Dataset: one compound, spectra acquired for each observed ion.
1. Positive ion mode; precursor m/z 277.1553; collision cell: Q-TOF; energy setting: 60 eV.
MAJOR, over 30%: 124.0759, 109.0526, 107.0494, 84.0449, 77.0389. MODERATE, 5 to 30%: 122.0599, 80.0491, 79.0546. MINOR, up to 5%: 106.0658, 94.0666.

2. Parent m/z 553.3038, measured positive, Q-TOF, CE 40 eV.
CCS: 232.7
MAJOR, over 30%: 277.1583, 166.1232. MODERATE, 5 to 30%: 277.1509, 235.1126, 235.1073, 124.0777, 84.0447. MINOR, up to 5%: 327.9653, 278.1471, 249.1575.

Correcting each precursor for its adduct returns 276.1480 from 277.1553 as [M+H]+; 276.1483 from 553.3038 as [2M+H]+.
{"formula": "C15H20N2O3", "fragments": "from the [2M+H]+ precursor, 235.1073 C12H15N2O3+, 166.1232 C10H16NO+, 124.0777 C7H10NO+, 84.0447 C4H6NO+", "smiles": "Cc1cc(NC(=O)C2CCC(=O)N2)ccc1OC(C)C"}
